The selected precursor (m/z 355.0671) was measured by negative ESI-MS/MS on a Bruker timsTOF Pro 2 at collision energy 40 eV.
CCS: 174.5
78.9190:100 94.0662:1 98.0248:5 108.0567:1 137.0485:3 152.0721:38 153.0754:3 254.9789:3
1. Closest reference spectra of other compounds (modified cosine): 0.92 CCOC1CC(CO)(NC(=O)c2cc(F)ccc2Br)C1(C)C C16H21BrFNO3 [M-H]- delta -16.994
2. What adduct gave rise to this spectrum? [M-H]-
3. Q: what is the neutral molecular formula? C15H21BrN2O3
4. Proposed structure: CCOC1CC(CO)(NC(=O)c2ccncc2Br)C1(C)C
